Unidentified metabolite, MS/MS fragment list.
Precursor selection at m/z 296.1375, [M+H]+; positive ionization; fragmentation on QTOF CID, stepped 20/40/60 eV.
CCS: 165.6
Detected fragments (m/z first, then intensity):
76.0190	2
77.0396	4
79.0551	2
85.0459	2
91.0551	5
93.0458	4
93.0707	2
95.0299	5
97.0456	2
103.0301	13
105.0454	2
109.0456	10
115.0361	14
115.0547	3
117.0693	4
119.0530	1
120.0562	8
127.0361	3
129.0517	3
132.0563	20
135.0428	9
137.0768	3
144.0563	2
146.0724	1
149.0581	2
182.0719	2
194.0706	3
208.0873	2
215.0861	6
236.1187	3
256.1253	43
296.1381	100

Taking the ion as [M+H]+, the neutral mass is 296.1375 - 1.0073 = 295.1302 Da.
22 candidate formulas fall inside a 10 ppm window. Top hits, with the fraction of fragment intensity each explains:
C10H14FN9O -1.1 ppm, 48%
C12H17F4N3O -1.9 ppm, 33%
C15H16F3N3 +2.0 ppm, 49%
C8H19FN7O2P -6.7 ppm, 41%
Since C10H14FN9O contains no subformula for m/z 215.0861, and C15H16F3N3 yields C12H10FN3+, the latter is preferred.
Record: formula C15H16F3N3; mass accuracy +2.0 ppm; RDBE 8; chosen by fragment support.
My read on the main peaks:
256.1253 C15H15FN3+, loss of F2H2
135.0428 C6H6F3+, loss of C9H11N3
132.0563 C7H6N3+, loss of C8H11F3
120.0562 C6H6N3+, loss of C9H11F3
115.0361 C6H5F2+, loss of C9H12FN3
109.0456 C7H6F+, loss of C8H11F2N3
103.0301 C6H3N2+, loss of C9H14F3N
Fragments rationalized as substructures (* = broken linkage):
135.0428 *C(C(F)(F)F)C1(*)CCC1
120.0562 *N(*)c1cccc(C#N)n1
103.0301 *c1cccc(C#N)n1
Result: 6-[9-(trifluoromethyl)-6-azaspiro[3.5]nonan-6-yl]pyridine-2-carbonitrile | C15H16F3N3 | N#Cc1cccc(N2CCC(C(F)(F)F)C3(CCC3)C2)n1
